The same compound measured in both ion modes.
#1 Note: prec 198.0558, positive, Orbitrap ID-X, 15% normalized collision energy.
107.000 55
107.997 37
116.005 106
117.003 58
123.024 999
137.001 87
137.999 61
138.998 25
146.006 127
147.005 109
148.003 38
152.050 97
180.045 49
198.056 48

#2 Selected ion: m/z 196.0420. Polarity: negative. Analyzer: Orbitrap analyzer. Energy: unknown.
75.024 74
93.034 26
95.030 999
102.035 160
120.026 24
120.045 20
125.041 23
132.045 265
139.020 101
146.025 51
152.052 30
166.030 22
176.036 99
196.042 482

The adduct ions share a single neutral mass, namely 197.0485 from 198.0558 as [M+H]+; 197.0493 from 196.0420 as [M-H]-.
1. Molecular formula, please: C9H8FNO3
2. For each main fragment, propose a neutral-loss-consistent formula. from the [M-H]- precursor, 176.036 C9H6NO3-, 132.045 C8H6NO-, 102.035 C7H4N-, 95.030 C6H4F-, 75.024 C6H3-
3. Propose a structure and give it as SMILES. O=C(O)CNC(=O)c1ccccc1F
